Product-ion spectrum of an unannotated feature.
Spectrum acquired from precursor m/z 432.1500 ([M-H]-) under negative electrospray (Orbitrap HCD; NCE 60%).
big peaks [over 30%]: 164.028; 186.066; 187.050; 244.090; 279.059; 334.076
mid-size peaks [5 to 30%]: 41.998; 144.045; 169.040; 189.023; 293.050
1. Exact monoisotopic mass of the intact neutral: 433.1572
2. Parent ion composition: C23H22N5O2S-
3. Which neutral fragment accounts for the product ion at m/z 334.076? C6H10O
4. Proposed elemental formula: C23H23N5O2S
5. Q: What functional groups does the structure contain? amide; benzene ring; thiophene; pyrazole; pyrimidine
6. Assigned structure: CC(C)(C)CC(=O)Nc1cc(-c2cccs2)nn1-c1nc(=O)cc(-c2ccccc2)[nH]1
